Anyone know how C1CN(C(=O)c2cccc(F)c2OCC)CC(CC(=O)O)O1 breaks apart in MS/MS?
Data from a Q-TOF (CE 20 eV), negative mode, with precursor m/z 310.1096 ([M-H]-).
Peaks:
<95.030, 14>;<111.025, 16>;<139.057, 39>;<155.015, 6>;<176.051, 3>;<183.046, 100>;<190.067, 5>;<198.057, 9>;<220.078, 10>;<226.089, 5>;<310.110, 33>
Ion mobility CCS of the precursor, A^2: 171.3
